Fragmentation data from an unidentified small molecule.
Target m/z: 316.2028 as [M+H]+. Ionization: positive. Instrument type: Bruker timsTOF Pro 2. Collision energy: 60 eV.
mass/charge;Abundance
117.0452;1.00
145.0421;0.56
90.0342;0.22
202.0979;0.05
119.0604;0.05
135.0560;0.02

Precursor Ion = C18H26N3O2+
Formula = C18H25N3O2
Groups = amide; alcohol; benzene ring; imidazole
Smiles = O=C(NCC(CO)CC1CCCCC1)c1ccc2[nH]cnc2c1
